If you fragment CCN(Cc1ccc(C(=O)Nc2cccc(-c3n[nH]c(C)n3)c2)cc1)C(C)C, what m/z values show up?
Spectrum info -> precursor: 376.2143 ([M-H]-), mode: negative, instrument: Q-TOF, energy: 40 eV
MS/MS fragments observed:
x=376.215, h=305 | x=332.154, h=31 | x=318.132, h=35 | x=290.118, h=1000 | x=289.106, h=20 | x=199.063, h=559 | x=173.081, h=102 | x=172.075, h=200
CCS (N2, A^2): 210.8
